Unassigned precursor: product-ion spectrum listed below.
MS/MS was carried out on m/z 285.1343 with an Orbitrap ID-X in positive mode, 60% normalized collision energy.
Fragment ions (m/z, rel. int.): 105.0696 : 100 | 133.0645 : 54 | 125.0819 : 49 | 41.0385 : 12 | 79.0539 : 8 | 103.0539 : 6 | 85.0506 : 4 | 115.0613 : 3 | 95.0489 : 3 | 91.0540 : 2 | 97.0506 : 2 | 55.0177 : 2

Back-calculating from [M+H]+, 285.1343 - 1.0073 yields a neutral mass of 284.1270 Da.
The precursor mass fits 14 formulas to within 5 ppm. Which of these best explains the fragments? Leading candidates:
C15H24OS2 +0.6 ppm, 76%
C15H16N4O2 -1.1 ppm, 100%
C14H20O6 +3.6 ppm, 76%
C8H13FN10O +4.4 ppm, 100%
Rather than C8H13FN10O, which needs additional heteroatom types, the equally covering C15H16N4O2 is selected (-1.1 ppm, RDBE 10).
With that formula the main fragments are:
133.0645 C9H9O+, loss of C6H8N4O
125.0819 C5H9N4+, loss of C10H8O2
105.0696 C8H9+, loss of C7H8N4O2
103.0539 C8H7+, loss of C7H10N4O2
85.0506 C2H5N4+, loss of C13H12O2
79.0539 C6H7+, loss of C9H10N4O2
41.0385 C3H5+, loss of C12H12N4O2
Here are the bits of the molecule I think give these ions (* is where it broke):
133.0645 *C1CCOc2ccccc21
125.0819 *Nc1nncn1C1CC1
85.0506 *Nc1nncn1*
79.0539 *c1ccccc1*
So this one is N-(4-cyclopropyl-4H-1,2,4-triazol-3-yl)-3,4-dihydro-2H-1-benzopyran-4-carboxamide, C15H16N4O2, with SMILES O=C(Nc1nncn1C1CC1)C1CCOc2ccccc21.
